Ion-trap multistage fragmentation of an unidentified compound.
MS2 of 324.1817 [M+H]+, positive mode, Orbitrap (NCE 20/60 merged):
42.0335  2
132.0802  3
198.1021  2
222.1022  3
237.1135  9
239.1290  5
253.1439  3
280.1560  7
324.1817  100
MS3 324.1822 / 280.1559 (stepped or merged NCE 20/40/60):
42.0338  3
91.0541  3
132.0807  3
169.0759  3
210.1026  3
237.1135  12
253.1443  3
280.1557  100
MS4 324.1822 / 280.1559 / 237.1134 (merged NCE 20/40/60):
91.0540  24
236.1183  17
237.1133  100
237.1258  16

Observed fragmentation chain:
C18H22N5O+, minus C2H4O gives C16H18N5+, minus C2H5N gives C14H13N4+
{"formula": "C18H21N5O", "smiles": "Cc1ccc(-n2nc3c(N4CCOCC4)nnc(C)c3c2C)cc1"}
